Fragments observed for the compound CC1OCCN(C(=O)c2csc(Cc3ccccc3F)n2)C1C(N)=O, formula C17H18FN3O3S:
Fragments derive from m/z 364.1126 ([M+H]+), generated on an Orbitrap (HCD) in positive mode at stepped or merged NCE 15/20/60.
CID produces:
abundant (over 30%):
238.033, 319.091 [C16H16FN2O2S+], 347.085 [C17H16FN2O3S+], 152.009
less abundant (5 to 30%):
192.028 [C10H7FNS+], 109.045 [C7H6F+]
low abundance (up to 5%):
191.020 [C10H6FNS+], 165.017
